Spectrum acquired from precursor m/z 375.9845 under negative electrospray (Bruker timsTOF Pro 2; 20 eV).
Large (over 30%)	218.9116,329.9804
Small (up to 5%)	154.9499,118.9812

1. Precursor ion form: [M+HCOO]-
2. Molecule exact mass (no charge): 330.9878
3. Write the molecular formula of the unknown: C12H14BrNO3S
4. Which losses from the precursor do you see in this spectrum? CH2O2 (formic acid from the adduct) to 329.9804
5. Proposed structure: O=C(CCS(=O)(=O)c1cccc(Br)c1)NC1CC1
